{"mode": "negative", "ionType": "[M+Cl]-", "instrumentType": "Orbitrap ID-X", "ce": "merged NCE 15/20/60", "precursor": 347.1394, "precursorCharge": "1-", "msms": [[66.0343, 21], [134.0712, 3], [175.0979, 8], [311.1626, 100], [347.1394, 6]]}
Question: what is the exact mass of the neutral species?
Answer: 312.1699
Question: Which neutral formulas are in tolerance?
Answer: C18H23F3O (-0.3 ppm), C16H20N6O (+0.4 ppm), C13H29O6P (-0.6 ppm); 16 CHNOPSFCl formulas within 5 ppm
Question: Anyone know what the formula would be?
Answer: C16H20N6O
Question: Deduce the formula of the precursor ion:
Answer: C16H20ClN6O-
Question: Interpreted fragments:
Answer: 311.1626 C16H19N6O-; 66.0343 C4H4N-
Question: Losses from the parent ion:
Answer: ClH (hydrogen chloride) to 311.1626
Question: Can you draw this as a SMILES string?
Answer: N(CCn1cccc1)C(=O)c1cc(-c2c(C)nn(C)c2C)n[nH]1
